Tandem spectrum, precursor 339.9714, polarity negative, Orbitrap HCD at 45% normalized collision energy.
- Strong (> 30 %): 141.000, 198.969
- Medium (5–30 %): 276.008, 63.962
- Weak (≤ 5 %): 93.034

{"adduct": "[M-H]-", "candidate_formulas": "C10H2F6N3O2P (-0.6 ppm), C13H9Cl2N3O2S (-1.7 ppm), C9H7ClF2N3O5P (+2.0 ppm); 46 CHNOPSFCl formulas within 5 ppm", "formula": "C13H9Cl2N3O2S", "smiles": "O=S(=O)(Nc1nc2cc(Cl)c(Cl)cc2[nH]1)c1ccccc1"}
